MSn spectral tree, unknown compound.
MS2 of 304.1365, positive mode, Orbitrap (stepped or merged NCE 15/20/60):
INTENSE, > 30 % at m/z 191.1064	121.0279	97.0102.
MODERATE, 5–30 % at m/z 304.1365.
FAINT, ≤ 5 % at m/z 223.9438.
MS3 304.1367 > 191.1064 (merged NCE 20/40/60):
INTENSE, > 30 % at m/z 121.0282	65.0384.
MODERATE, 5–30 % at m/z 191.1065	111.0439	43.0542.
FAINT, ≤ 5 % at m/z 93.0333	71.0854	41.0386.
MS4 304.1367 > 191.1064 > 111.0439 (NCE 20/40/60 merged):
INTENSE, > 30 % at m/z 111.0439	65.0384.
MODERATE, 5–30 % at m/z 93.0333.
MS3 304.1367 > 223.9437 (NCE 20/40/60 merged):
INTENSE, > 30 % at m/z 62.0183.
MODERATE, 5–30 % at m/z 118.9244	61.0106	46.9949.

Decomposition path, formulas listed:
C17H22NO2S+ -(C5H7NS)-> C12H15O2+
Q: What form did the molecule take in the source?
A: [M+H]+
Q: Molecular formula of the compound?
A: C17H21NO2S
Q: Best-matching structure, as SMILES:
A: CC(C)CCOc1ccc(C(=O)NCc2cccs2)cc1
